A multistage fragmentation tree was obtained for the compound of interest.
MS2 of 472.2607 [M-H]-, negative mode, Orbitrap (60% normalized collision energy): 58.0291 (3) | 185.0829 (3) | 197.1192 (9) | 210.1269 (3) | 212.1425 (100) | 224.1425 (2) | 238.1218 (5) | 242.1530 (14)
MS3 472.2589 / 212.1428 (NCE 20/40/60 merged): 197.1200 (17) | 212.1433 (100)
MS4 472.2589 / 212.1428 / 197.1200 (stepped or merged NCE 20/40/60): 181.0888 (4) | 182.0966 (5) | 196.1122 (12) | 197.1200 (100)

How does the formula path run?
C29H34N3O3-, minus C14H16N2O3 gives C15H18N-, minus CH3 gives C14H15N-
{"formula": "C29H35N3O3", "smiles": "CCc1cccc2c3c([nH]c12)C(CC)(CC(=O)NCC1CC(=O)N(Cc2ccccc2)C1)OCC3"}
